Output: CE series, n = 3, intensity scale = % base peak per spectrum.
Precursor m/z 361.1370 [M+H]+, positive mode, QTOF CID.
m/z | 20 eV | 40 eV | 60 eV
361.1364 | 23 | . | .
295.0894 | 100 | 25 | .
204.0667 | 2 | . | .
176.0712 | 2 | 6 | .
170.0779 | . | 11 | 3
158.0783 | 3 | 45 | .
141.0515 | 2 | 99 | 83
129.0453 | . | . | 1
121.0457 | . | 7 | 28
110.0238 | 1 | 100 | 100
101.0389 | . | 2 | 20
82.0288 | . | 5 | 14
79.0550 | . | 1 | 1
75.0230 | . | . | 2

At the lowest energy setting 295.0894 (C14H13F2N2O3+) is the base peak; at the highest, 110.0238 (C5H4NO2+) is.
Determine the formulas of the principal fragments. 295.0894 C14H13F2N2O3+, 170.0779 C9H10F2N+, 158.0783 C8H10F2N+, 141.0515 C8H7F2+, 110.0238 C5H4NO2+, 101.0389 C8H5+, 82.0288 C4H4NO+
What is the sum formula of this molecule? C19H18F2N2O3
Connectivity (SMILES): O=C(CN1C(=O)C2C3C=CC(C3)C2C1=O)NCCc1c(F)cccc1F
